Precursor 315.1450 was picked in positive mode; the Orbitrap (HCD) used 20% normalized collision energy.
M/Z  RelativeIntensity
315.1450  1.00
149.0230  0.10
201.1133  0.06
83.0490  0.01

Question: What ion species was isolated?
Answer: [M+H]+
Question: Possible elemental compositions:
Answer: C16H18N4O3 (-0.5 ppm), C11H19ClN8O (+2.2 ppm), C11H27ClN4S2 (+3.7 ppm); 21 CHNOPSFCl formulas within 5 ppm
Question: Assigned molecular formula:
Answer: C16H18N4O3
Question: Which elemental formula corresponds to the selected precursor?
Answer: C16H19N4O3+
Question: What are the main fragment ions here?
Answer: 149.0230 C8H5O3+
Question: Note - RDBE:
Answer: 10
Question: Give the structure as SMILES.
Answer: c1cc2c(cc1C(=O)N1CCn3c(nnc3C(C)C)C1)OCO2
Question: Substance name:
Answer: 7-(2H-1,3-BENZODIOXOLE-5-CARBONYL)-3-(PROPAN-2-YL)-5H,6H,7H,8H-[1,2,4]TRIAZOLO[4,3-A]PYRAZINE
